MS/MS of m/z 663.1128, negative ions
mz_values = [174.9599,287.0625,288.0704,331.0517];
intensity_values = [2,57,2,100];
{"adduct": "[2M-H]-", "formula": "C13H17ClN2O4S", "fragments": "287.0625 C12H16ClN2O2S-", "smiles": "CC(C(=O)O)N1CCN(S(=O)(=O)c2ccc(Cl)cc2)CC1", "instrument": "Bruker timsTOF Pro 2", "collision_energy": "40 eV", "ccs": "232.6"}
